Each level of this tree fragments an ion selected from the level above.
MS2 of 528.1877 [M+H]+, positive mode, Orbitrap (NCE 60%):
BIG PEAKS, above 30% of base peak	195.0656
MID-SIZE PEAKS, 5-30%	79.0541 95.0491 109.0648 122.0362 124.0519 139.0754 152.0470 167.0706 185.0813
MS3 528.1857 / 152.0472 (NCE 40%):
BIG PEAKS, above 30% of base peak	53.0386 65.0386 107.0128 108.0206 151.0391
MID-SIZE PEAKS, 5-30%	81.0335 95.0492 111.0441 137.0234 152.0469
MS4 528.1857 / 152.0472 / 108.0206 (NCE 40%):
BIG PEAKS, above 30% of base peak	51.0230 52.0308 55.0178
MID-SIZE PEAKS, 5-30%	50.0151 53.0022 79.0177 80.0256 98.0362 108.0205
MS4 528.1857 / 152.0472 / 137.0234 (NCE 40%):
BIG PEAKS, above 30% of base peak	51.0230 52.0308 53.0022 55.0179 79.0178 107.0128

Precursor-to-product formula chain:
C27H30NO10+, minus C19H22NO7 gives C8H8O3+, minus C2H4O gives C6H4O2+
C27H30NO10+, minus C19H22NO7 gives C8H8O3+, minus CH3 gives C7H5O3+
- Which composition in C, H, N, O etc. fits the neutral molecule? C27H29NO10
- Which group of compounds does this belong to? Benzoic acids and derivatives
- Connectivity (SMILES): COc1cc(C(=O)OCc2cccc(COC(=O)c3cc(OC)c(OC)c(OC)c3)n2)cc(OC)c1OC
- Molecule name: Pirozadil
